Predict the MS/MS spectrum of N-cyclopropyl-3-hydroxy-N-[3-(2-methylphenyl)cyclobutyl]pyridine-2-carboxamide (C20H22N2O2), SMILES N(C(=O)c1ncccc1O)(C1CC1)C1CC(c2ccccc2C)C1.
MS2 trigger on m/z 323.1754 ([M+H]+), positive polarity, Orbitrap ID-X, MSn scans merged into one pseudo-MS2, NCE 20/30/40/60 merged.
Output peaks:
51.0229 [4] <C4H3+>; 58.0650 [3] <C3H8N+>; 79.0541 [7] <C6H7+>; 89.0385 [3] <C7H5+>; 91.0541 [9] <C7H7+>;
95.0491 [6] <C6H7O+>; 102.0463 [3] <C8H6+>; 103.0541 [5] <C8H7+>; 105.0697 [34] <C8H9+>; 112.0390 [2];
115.0541 [14] <C9H7+>; 117.0698 [18] <C9H9+>; 128.0619 [5] <C10H8+>; 129.0698 [11] <C10H9+>; 130.0776 [17] <C10H10+>;
143.0855 [3] <C11H11+>; 145.1011 [100] <C11H13+>; 179.0815 [5] <C9H11N2O2+>; 202.1590 [7] <C14H20N+>; 323.1755 [6] <C20H23N2O2+>
